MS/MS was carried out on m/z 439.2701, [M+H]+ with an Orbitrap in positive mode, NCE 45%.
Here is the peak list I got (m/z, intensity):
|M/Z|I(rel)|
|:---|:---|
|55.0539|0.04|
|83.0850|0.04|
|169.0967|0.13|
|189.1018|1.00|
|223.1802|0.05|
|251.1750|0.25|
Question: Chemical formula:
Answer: C25H34N4O3
Question: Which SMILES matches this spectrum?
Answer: CC(=O)N1CCc2cc(N3CC(C(=O)N4CCN(C5CCCCC5)CC4)CC3=O)ccc21
Question: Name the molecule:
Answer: 1-(1-ACETYL-2,3-DIHYDRO-1H-INDOL-5-YL)-4-(4-CYCLOHEXYLPIPERAZINE-1-CARBONYL)PYRROLIDIN-2-ONE
